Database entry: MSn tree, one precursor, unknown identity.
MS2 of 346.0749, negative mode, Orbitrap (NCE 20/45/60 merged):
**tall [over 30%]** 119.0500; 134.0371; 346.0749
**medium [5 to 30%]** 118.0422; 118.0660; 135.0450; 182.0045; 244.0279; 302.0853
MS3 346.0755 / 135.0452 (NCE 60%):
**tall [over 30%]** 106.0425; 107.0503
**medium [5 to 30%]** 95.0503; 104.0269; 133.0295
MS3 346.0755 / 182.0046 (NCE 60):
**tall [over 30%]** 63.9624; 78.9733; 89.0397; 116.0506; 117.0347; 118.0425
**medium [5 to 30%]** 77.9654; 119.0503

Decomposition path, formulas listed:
C17H16NO5S-, minus C9H9NO3S gives C8H7O2-
C17H16NO5S-, minus C9H10NO2 gives C8H6O3S-
ADDUCT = [M-H]-
FORMULA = C17H17NO5S
SMILES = O=C(O)c1cccc(CCNS(=O)(=O)c2ccc3c(c2)CCO3)c1
